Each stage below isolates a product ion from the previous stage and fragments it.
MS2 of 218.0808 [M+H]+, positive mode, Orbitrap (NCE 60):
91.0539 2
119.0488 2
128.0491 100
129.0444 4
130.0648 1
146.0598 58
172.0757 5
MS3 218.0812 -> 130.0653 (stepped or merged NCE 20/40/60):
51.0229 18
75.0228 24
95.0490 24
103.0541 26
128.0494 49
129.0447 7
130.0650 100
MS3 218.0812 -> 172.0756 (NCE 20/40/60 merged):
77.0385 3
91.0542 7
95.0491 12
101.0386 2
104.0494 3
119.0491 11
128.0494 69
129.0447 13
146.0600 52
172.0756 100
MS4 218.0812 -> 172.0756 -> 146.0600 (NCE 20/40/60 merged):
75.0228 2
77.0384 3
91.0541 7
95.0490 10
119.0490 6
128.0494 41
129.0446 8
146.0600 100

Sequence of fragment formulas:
C12H12NO3+ -(C3H4O3)-> C9H8N+
C12H12NO3+ -(CH2O2)-> C11H10NO+ -(C2H2)-> C9H8NO+
{"formula": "C12H11NO3", "smiles": "CC(C(=O)O)n1ccc2ccccc2c1=O"}
